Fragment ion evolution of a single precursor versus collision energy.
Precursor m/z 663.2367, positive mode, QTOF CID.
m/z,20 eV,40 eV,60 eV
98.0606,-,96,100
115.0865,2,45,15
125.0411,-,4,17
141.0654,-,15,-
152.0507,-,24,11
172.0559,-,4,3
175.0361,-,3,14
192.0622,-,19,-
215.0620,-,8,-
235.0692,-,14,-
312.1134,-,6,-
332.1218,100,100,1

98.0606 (C5H8NO+) becomes the base peak at high energy, while 332.1218 (C14H17F3N3O3+) holds that role at low energy.
Q: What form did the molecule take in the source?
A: [2M+H]+
Q: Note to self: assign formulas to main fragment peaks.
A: 332.1218 C14H17F3N3O3+, 235.0692 C9H10F3N2O2+, 152.0507 C8H7FNO+, 141.0654 C6H9N2O2+, 115.0865 C5H11N2O+, 98.0606 C5H8NO+
Q: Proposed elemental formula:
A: C14H16F3N3O3
Q: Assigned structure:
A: CN1CC(NC(=O)NCc2cc(F)ccc2OC(F)F)CC1=O
